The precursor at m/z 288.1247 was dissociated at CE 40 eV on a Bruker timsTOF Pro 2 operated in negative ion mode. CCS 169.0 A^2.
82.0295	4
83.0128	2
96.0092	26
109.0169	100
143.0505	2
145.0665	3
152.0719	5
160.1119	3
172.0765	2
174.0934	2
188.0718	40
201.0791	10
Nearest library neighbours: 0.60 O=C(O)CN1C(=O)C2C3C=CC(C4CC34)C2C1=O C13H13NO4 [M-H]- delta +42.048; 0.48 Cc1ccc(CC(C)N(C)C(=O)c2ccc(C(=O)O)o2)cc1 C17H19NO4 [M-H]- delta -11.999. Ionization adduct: [M-H]-. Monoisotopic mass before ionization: 289.1314. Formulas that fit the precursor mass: C16H19NO4 (+2.0 ppm), C14H21F2NOS (+2.7 ppm), C9H16FN7O3 (+7.3 ppm), C6H18ClF2N9 (-7.6 ppm); 22 CHNOPSFCl formulas within 10 ppm. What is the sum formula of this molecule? C16H19NO4. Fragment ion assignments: 201.0791 C12H11NO2-; 188.0718 C11H10NO2-; 152.0719 C8H10NO2-; 109.0169 C5H3NO2-; 96.0092 C4H2NO2-. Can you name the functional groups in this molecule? carboxylic acid; imide. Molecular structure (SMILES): C1C2C3C=CC(C12)C1C(=O)N(C(C(=O)O)C(C)C)C(=O)C31. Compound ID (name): 2-{3,5-dioxo-4-azatetracyclo[5.3.2.0^{2,6}.0^{8,10}]dodec-11-en-4-yl}-3-methylbutanoic acid.
